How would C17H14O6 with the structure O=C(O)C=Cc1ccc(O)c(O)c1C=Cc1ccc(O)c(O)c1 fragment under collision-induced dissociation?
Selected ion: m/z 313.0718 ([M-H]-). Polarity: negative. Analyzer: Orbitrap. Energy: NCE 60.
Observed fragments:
108.021 5 C6H4O2-
109.029 100 C6H5O2-
119.049 4 C8H7O-
121.029 11
145.029 9 C9H5O2-
147.044 11 C9H7O2-
159.044 10 C10H7O2-
237.055 3
